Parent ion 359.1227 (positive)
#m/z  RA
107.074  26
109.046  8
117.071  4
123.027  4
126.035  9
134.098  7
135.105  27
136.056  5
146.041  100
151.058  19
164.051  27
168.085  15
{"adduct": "[M+H]+", "formula": "C19H19FN2O2S", "rdbe": "11", "smiles": "Cc1c(NC(=O)C2CC(=O)Nc3cc(F)ccc32)sc2c1CCCC2", "instrument": "Bruker timsTOF Pro 2", "collision_energy": "60 eV", "ccs": "183.3"}
